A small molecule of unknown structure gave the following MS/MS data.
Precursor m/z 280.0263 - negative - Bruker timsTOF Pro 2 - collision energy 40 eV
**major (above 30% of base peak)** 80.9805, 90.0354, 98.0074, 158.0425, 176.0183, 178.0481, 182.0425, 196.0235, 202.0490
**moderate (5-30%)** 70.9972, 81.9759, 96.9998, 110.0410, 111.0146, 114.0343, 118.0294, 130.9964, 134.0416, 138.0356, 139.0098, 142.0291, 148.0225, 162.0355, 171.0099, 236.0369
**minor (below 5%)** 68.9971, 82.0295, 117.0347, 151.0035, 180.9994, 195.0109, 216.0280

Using [M-H]-, the arithmetic 280.0263 + 1.0073 gives 281.0336 Da for M.
45 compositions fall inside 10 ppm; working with C10H10F3NO3S (+0.8 ppm; RDBE 5).
Consistent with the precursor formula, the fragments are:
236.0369 C9H9F3NOS-, loss of carbon dioxide (CO2)
196.0235 C9H7FNOS-, loss of CH2F2O2
148.0225 C8H6NS-, loss of C2H3F3O3
139.0098 C6H5NOS-, loss of C4H4F3O2
111.0146 C5H5NS-, loss of C5H4F3O3
98.0074 C4H4NS-, loss of C6H5F3O3
82.0295 C4H4NO-, loss of C6H5F3O2S
80.9805 C4HS-, loss of C6H8F3NO3
Cleavage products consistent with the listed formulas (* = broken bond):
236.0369 *c1csc(NC(=O)CC(C)C(F)(F)F)c1
139.0098 *CC(=O)Nc1cc(*)cs1
98.0074 *Nc1cc(*)cs1
82.0295 *NC(=O)CC(*)C
Candidate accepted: CC(CC(=O)Nc1cc(C(=O)O)cs1)C(F)(F)F, C10H10F3NO3S.
